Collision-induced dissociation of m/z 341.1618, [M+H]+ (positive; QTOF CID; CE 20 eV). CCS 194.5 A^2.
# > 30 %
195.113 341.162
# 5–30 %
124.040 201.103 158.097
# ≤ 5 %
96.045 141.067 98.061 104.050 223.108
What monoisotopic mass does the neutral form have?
340.1535
Determine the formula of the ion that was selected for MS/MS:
C18H21N4O3+
What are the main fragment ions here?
201.103 C12H13N2O+; 195.113 C10H15N2O2+; 124.040 C6H6NO2+
Annotate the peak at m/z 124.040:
C6H6NO2+
Interpret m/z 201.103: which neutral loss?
C6H8N2O2
Which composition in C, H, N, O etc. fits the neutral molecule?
C18H20N4O3
Number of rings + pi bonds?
11
Identify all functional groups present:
amide; benzene ring
What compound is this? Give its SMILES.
Cc1nc(C)c(C(=O)NC(c2nc(-c3ccccc3)no2)C(C)C)o1
